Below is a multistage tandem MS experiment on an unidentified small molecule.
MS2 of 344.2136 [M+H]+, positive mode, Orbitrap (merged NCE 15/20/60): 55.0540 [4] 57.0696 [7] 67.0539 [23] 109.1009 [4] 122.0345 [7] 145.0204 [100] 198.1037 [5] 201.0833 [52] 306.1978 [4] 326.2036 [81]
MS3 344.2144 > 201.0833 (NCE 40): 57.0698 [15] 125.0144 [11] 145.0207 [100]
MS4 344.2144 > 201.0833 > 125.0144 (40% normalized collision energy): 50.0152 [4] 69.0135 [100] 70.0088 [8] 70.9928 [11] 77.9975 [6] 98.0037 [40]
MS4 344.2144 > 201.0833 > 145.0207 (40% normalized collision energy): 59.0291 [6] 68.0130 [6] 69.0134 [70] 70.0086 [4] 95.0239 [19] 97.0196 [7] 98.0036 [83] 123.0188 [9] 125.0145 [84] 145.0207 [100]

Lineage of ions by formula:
C17H28F2N3O2+ -(C8H17NO)-> C9H11F2N2O+ -(C4H9F)-> C5H2FN2O+
C17H28F2N3O2+ -(C8H17NO)-> C9H11F2N2O+ -(C4H8)-> C5H3F2N2O+
- Give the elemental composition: C17H27F2N3O2
- Tentative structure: CC(C)Cn1ncc(C(=O)NCC2(O)CCCCCC2)c1C(F)F
